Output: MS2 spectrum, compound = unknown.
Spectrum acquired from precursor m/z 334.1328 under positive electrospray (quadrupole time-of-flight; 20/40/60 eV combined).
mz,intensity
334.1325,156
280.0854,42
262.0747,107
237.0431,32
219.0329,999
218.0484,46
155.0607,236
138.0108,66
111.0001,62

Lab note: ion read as [M+H]+, so M = 334.1328 - 1.0073 = 333.1255 Da.
Formula: C17H20ClN3O2, +3.4 ppm, RDBE 9 (one of 55 candidates at 10 ppm).
Fragment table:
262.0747 C13H13ClN3O+, loss of C4H8O
219.0329 C11H8ClN2O+, loss of C6H13NO
218.0484 C11H9ClN3+, loss of C6H12O2
155.0607 C10H7N2+, loss of C7H14ClNO2
111.0001 C6H4Cl+, loss of C11H17N3O2
Which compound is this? 4-[1-(2-chlorophenyl)-4-methyl-1H-pyrazole-3-carbonyl]-5-methyl-1,4-oxazepane, C17H20ClN3O2, SMILES Cc1cn(-c2ccccc2Cl)nc1C(=O)N1CCOCCC1C.
Can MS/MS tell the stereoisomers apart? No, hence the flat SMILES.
